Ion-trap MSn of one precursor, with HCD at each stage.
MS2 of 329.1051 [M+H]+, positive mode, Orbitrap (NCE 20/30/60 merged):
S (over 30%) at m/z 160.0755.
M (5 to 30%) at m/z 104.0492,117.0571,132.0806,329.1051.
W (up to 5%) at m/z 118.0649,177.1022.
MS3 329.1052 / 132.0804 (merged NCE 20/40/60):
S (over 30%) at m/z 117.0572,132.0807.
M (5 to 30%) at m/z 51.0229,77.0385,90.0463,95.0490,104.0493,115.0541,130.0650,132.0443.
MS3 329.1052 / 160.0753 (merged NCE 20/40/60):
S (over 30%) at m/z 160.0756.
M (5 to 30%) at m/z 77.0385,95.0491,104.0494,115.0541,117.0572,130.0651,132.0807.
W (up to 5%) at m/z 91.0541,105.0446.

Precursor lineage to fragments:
C18H18ClN2O2+, minus C9H8ClNO2 gives C9H10N+
C18H18ClN2O2+, minus C8H8ClNO gives C10H10NO+
Formula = C18H17ClN2O2
Smiles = O=C(Cc1ccc(Cl)cc1)NC1CC(=O)N(c2ccccc2)C1
